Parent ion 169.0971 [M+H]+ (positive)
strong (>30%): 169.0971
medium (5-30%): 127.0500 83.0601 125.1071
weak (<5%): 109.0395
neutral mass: 168.0899
formula: C8H12N2O2
neutral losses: C3H6 (propene) to 127.0500, CO2 (carbon dioxide) to 125.1071
smiles: CC(C)c1c(C(=O)O)cnn1C
name: 1-methyl-5-(propan-2-yl)-1H-pyrazole-4-carboxylic acid
instrument: Orbitrap ID-X
collision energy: NCE 20%
